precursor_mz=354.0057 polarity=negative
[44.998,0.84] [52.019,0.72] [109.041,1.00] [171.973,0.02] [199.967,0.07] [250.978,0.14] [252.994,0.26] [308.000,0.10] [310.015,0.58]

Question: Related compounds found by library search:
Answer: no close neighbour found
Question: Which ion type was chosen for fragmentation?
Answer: [M+HCOO]-
Question: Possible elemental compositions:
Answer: C13H9Cl2N3O2 (+1.0 ppm), C12H9ClN3O3P (+1.6 ppm), C8H12Cl2F3N3S (-2.0 ppm); 35 CHNOPSFCl formulas within 5 ppm
Question: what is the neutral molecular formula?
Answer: C13H9Cl2N3O2
Question: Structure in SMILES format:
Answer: Cn1c(=O)c(C#N)cn(Cc2ccc(Cl)c(Cl)c2)c1=O
Question: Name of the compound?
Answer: 1-(3,4-dichlorobenzyl)-3-methyl-2,4-dioxo-1,2,3,4-tetrahydro-5-pyrimidinecarbonitrile
Question: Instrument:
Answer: Orbitrap ID-X, MSn scans merged into one pseudo-MS2
Question: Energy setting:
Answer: stepped or merged NCE 15/20/40/60
